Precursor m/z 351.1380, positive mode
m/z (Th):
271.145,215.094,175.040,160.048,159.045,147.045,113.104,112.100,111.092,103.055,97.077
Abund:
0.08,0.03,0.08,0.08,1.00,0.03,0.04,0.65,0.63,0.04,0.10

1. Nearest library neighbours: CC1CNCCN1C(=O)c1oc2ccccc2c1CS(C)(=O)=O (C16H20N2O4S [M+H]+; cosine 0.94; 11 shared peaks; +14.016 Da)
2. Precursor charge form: [M+H]+
3. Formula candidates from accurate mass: C17H19F5O2 (+0.6 ppm), C17H22N2O4S (+2.0 ppm), C13H26F3O3PS (+4.2 ppm), C16H25Cl2FN2O (-5.9 ppm); 81 CHNOPSFCl formulas within 10 ppm
4. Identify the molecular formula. C17H22N2O4S
5. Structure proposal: CC1CN(C(=O)c2oc3ccccc3c2CS(C)(=O)=O)CC(C)N1
6. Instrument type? Bruker timsTOF Pro 2
7. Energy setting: 40 eV
8. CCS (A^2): 176.0
